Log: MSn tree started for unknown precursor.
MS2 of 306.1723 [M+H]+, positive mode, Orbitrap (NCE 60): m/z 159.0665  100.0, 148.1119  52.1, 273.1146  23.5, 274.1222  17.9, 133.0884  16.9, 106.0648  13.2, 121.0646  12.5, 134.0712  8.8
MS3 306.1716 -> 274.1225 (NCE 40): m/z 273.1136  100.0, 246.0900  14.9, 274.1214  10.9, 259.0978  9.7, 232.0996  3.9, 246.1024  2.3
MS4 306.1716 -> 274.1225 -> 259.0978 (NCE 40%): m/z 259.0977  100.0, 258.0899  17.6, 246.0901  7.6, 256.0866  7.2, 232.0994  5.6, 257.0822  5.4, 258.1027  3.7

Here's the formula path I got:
C18H20N5+ -(CH6N)-> C17H14N4+ -(CH3)-> C16H11N4+
1. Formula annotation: C18H19N5
2. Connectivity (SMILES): CC(C)c1ccc(C2N=C(N)Nc3nc4ccccc4n32)cc1
